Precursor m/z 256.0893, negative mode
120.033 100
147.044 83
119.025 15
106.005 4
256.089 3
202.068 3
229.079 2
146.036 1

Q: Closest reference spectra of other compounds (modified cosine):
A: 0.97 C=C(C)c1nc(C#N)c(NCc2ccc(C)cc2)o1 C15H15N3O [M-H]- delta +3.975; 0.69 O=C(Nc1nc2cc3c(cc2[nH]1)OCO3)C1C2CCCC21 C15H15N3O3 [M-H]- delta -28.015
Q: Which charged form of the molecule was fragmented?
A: [M-H]-
Q: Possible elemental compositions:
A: C14H12FN3O (+0.5 ppm), C17H11N3 (+5.0 ppm), C9H12F5N3 (+5.6 ppm), C12H17FNO2P (-5.9 ppm), C13H17ClFNO (-6.6 ppm); 20 CHNOPSFCl formulas within 10 ppm
Q: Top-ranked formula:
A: C14H12FN3O
Q: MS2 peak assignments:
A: 147.044 C7H5N3O-; 120.033 C6H4N2O-; 119.025 C6H3N2O-; 106.005 C4N3O-
Q: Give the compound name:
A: 5-{[(4-fluorophenyl)methyl]amino}-2-(prop-1-en-2-yl)-1,3-oxazole-4-carbonitrile
Q: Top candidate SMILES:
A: C=C(C)c1nc(C#N)c(NCc2ccc(F)cc2)o1
Q: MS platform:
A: Bruker timsTOF Pro 2
Q: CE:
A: 20/40/60 eV combined
Q: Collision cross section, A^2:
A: 161.0
